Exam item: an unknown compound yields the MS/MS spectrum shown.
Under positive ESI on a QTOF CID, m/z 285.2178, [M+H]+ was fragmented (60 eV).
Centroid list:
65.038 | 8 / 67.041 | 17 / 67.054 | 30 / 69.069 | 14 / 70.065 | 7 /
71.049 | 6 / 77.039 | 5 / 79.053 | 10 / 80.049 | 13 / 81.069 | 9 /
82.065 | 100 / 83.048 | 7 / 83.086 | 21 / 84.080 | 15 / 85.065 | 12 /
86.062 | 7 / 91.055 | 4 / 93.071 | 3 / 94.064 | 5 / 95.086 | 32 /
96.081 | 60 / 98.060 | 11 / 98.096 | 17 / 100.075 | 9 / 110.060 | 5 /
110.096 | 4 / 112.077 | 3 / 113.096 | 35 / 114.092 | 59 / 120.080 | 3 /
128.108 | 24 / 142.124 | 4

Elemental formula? C15H28N2O3. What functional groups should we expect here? amide, methoxy, tertiary amine, pyrrolidine. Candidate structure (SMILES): CNC(=O)C1(COC)CCCN1CCC1CCOCC1.
